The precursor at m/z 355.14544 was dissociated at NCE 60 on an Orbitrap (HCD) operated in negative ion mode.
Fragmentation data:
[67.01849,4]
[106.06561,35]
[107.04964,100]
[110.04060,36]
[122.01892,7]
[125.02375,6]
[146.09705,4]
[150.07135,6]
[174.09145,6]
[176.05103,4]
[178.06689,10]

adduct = [M-H]-
formula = C20H21FN2O3
smiles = c1(C)ccc(OCC(=O)NCC2CC(=O)N(c3ccc(F)cc3)C2)cc1
